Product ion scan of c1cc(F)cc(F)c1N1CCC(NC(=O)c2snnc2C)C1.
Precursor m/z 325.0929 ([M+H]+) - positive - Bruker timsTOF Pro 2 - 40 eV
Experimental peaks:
195.0738 11
182.0784 100
180.0627 45
154.0469 10
142.0470 61
140.0310 87
140.0172 29
98.9906 28
